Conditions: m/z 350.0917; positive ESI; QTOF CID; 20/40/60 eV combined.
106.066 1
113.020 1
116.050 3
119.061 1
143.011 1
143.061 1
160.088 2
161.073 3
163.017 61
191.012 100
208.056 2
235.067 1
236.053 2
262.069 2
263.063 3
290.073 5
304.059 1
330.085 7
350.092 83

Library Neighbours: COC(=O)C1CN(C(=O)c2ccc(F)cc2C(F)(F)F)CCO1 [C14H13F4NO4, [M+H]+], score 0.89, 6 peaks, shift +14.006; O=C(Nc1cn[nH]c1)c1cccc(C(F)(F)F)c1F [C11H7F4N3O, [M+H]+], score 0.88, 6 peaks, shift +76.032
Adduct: [M+H]+
Neutral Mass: 349.0838
Candidate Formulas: C17H11F4N3O (+1.7 ppm), C15H16FN5S2 (+3.7 ppm), C10H17ClN7O3P (+7.2 ppm); 97 CHNOPSFCl formulas within 10 ppm
Formula: C17H11F4N3O
Smiles: O=C(Nc1ccnn1-c1ccccc1)c1ccc(F)cc1C(F)(F)F
